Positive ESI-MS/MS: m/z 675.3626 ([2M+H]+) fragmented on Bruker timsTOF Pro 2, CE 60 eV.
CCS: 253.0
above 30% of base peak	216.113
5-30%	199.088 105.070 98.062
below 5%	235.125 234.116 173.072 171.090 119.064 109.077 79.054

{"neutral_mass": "337.1790", "formula": "C20H23N3O2", "smiles": "c1ccccc1C(C)Nc1ccccc1NC(=O)C1CCCC(=O)N1"}
